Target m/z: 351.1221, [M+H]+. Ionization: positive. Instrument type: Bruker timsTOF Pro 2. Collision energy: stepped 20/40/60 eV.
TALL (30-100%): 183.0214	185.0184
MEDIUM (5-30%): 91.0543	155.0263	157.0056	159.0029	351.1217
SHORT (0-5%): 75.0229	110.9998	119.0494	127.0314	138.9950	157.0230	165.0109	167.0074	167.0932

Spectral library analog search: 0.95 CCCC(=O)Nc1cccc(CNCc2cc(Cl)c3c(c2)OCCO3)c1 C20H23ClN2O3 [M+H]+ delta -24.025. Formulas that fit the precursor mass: C16H19ClN4O3 (+0.7 ppm), C16H21F3O3S (-4.4 ppm), C16H22Cl2F2N2 (+5.7 ppm), C11H19FN6O4S (-6.9 ppm); 100 CHNOPSFCl formulas within 10 ppm. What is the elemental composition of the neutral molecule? C16H19ClN4O3. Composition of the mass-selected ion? C16H20ClN4O3+. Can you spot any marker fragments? 91.0543 = benzyl/tropylium. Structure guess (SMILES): COC1CN(Cc2cc(Cl)c3c(c2)OCCO3)CC1c1c[nH]nn1.
